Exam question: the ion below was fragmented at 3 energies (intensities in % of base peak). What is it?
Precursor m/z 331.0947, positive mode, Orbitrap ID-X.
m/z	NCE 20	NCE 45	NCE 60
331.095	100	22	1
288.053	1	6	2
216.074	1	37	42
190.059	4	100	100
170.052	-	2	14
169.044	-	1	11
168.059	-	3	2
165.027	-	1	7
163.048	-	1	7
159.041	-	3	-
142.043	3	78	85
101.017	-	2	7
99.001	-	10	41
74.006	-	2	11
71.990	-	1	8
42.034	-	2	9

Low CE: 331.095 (C12H14F3N6S+) most intense. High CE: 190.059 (C7H7F3N3+) most intense.
Question: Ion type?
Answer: [M+H]+
Question: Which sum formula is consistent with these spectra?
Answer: C12H13F3N6S
Question: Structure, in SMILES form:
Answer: Cc1nnc(N2CCN(c3nccc(C(F)(F)F)n3)CC2)s1
